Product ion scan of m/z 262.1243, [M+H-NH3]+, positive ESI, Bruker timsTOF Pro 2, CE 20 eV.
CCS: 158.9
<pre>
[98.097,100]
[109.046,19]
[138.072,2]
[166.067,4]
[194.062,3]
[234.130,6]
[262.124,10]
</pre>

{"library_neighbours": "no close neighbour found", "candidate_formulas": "C8H19FN8S (-0.6 ppm), C17H23ClO (-0.6 ppm), C15H19FN2O2 (+1.9 ppm), C10H19F5N2O (+6.5 ppm), C8H16F2N8O (+7.4 ppm); 13 CHNOPSFCl formulas within 10 ppm", "formula": "C15H19FN2O2", "neutral_losses": "CO (carbon monoxide) to 234.130", "diagnostic_ions": "109.046 = fluorobenzyl", "smiles": "NC(=O)CN(C(=O)Cc1ccc(F)cc1)C1CCCC1", "name": "N-(carbamoylmethyl)-N-cyclopentyl-2-(4-fluorophenyl)acetamide"}
